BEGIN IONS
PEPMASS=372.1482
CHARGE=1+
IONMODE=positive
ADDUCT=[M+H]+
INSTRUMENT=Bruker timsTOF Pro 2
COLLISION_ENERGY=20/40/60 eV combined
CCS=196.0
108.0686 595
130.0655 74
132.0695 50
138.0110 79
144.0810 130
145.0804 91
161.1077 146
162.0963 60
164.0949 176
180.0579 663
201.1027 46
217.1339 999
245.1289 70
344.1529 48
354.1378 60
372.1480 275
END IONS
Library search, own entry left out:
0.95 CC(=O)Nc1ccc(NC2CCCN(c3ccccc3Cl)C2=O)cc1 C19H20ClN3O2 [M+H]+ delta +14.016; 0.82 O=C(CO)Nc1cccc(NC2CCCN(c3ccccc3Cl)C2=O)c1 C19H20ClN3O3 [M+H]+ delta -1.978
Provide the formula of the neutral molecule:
C20H22ClN3O2
Give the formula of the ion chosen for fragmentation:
C20H23ClN3O2+
Exercise: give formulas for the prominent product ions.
245.1289 C14H17N2O2+; 217.1339 C13H17N2O+; 180.0579 C10H11ClN+; 161.1077 C10H13N2+; 144.0810 C10H10N+; 138.0110 C7H5ClN+; 130.0655 C9H8N+; 108.0686 C6H8N2+
Loss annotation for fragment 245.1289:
C6H6ClN
Q: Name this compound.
N-(4-{[1-(2-chlorophenyl)-2-oxopiperidin-3-yl]amino}phenyl)propanamide
Compound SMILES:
CCC(=O)Nc1ccc(NC2CCCN(c3ccccc3Cl)C2=O)cc1
